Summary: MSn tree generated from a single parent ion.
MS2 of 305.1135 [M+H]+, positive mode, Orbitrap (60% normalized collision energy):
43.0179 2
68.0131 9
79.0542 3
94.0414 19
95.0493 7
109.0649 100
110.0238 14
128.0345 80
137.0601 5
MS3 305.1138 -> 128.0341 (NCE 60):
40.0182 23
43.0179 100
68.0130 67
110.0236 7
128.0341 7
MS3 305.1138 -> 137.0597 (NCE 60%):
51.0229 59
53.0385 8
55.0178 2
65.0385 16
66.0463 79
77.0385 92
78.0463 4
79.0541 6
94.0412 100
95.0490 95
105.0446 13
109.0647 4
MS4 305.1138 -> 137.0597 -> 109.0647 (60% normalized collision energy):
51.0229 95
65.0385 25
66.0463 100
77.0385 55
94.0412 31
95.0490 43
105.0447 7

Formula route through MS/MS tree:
C15H17N2O5+ -(C7H8N2O3)-> C8H9O2+ -(CO)-> C7H9O+
Question: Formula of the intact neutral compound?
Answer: C15H16N2O5
Question: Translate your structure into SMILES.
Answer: COc1cccc(C(CC(=O)O)NC(=O)c2ncoc2C)c1
